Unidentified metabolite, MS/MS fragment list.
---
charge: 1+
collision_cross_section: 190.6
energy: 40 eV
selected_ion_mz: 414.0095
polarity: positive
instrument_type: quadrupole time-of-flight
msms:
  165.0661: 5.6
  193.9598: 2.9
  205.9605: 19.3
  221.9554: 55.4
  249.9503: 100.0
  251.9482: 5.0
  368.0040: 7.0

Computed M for [M+H]+: 414.0095 - 1.0073 = 413.0022
Elemental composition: C18H12BrN3O4, +2.7 ppm, RDBE 14.
Interpretation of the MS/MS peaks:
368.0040 C17H11BrN3O2+, loss of CH2O2
249.9503 C10H5BrNO2+, loss of C8H8N2O2
221.9554 C9H5BrNO+, loss of C9H8N2O3
205.9605 C9H5BrN+, loss of C9H8N2O4
165.0661 C8H9N2O2+, loss of C10H4BrNO2
Fragment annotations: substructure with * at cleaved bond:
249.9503 *C(=O)c1c(O)cnc2c(Br)cccc12
221.9554 *c1c(O)cnc2c(Br)cccc12
205.9605 *c1cnc2c(Br)cccc2c1*
165.0661 *Nc1ccc2c(c1)oc(=O)n2C
Identity: 8-bromo-3-hydroxy-N-(3-methyl-2-oxo-2,3-dihydro-1,3-benzoxazol-6-yl)quinoline-4-carboxamide, C18H12BrN3O4, structure Cn1c(=O)oc2cc(NC(=O)c3c(O)cnc4c(Br)cccc34)ccc21.
